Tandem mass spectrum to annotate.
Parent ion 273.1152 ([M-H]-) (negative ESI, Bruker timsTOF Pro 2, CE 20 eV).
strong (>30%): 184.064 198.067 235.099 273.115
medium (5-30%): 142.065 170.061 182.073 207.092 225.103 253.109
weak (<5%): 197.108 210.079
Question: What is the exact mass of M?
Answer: 274.1230
Question: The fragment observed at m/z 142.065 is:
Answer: C10H8N-
Question: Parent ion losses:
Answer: FH (hydrogen fluoride) to 253.109
Question: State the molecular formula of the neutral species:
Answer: C14H15FN4O
Question: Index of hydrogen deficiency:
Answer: 9
Question: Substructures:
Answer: amide, benzene ring, aryl fluoride
Question: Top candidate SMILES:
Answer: Cc1n[nH]nc1C(=O)N(Cc1ccccc1F)C1CC1
